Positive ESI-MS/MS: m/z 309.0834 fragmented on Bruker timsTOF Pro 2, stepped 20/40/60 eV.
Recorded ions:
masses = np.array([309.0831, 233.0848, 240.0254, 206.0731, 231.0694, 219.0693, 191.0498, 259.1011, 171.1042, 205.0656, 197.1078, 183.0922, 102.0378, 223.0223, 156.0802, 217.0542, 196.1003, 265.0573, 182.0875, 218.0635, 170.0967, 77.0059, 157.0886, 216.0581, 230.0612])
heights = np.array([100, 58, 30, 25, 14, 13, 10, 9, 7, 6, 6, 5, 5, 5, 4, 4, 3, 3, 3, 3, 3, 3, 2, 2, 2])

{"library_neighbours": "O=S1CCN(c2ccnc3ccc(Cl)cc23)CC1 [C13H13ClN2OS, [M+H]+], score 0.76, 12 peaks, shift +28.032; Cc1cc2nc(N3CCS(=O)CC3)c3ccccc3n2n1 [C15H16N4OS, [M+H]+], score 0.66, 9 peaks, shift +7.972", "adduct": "[M+H]+", "candidate_formulas": "C15H17ClN2OS (+3.6 ppm), C14H17N2O2PS (+4.2 ppm), C11H7F3N8 (+5.0 ppm), C11H15F2N2O4P (+7.7 ppm); 69 CHNOPSFCl formulas within 10 ppm", "formula": "C15H17ClN2OS", "fragments": "259.1011 C15H16ClN2+, 233.0848 C13H14ClN2+, 231.0694 C13H12ClN2+, 219.0693 C12H12ClN2+, 197.1078 C13H13N2+", "groups": "benzene ring; pyridine; aryl chloride", "smiles": "Cc1cc(N2CCS(=O)CC2)c2cc(Cl)cc(C)c2n1"}
